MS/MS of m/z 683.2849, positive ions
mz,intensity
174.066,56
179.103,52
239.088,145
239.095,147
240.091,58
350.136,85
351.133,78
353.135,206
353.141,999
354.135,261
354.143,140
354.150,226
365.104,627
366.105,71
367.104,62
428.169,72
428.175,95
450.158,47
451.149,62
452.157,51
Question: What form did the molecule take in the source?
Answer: [2M+Na]+
Question: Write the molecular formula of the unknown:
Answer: C17H19FN4O2
Question: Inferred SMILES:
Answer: Cn1cnnc1C1CN(C(=O)C2CC2c2ccc(F)cc2)CCO1
Question: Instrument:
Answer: Bruker timsTOF Pro 2
Question: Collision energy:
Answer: 40 eV
Question: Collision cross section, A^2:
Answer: 260.2
